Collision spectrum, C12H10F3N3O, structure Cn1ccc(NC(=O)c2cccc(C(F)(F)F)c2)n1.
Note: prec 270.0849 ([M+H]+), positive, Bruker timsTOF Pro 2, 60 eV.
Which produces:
145.0261 100
95.0296 16
125.0199 9
173.0262 5
75.0235 4
CCS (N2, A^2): 159.6
